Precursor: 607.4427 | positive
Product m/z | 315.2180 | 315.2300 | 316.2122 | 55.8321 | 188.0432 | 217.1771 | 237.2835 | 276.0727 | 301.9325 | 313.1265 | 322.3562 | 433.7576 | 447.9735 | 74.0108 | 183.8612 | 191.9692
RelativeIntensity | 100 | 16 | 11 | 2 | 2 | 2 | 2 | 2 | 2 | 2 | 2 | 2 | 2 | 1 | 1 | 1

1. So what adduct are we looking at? [2M+Na]+
2. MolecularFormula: C16H28N4O
3. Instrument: Bruker timsTOF Pro 2
4. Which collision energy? 60 eV
5. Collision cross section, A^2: 234.3
